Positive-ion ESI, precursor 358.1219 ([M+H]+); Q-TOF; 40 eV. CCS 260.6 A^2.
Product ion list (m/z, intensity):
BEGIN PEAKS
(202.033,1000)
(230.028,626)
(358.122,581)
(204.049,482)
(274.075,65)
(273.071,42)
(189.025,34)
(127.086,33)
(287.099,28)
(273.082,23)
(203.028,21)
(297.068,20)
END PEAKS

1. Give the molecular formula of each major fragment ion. 230.028 C12H8NO2S+, 204.049 C11H10NOS+, 202.033 C11H8NOS+
2. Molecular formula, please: C18H19N3O3S
3. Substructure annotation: amide, lactam, benzene ring, piperazine, thiazole
4. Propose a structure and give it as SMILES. CC1(C)C(=O)NCCN1C(=O)c1cnc(-c2ccc3c(c2)CCO3)s1
